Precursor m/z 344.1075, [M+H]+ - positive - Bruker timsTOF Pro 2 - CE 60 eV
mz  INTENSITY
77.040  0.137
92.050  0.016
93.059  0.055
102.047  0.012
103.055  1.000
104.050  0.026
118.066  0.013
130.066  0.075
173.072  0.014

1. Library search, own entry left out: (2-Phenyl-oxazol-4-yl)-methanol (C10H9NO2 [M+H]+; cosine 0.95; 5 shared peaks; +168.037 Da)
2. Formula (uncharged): C17H17N3O3S
3. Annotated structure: o1cc(CN(Cc2ccccn2)S(C)(=O)=O)nc1-c1ccccc1
